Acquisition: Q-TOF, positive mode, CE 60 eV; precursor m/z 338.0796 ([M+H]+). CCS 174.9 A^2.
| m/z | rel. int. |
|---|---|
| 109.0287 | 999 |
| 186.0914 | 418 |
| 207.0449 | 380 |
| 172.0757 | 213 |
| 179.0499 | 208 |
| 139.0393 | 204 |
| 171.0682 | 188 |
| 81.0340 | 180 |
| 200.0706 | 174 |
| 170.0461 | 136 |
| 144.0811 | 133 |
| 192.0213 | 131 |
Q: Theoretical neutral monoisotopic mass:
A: 337.0717
Q: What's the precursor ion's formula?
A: C16H17ClNO5+
Q: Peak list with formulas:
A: 200.0706 C12H10NO2+; 186.0914 C12H12NO+; 139.0393 C7H7O3+; 109.0287 C6H5O2+; 81.0340 C5H5O+
Q: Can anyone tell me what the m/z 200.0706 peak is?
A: C12H10NO2+
Q: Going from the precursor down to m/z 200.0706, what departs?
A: C4H7ClO3
Q: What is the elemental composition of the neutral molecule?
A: C16H16ClNO5
Q: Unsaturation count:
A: 9
Q: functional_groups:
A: ester; amide; methoxy; benzene ring; furan; aryl chloride
Q: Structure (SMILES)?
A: COC(=O)Cc1occc1C(=O)N(C)c1ccc(OC)c(Cl)c1
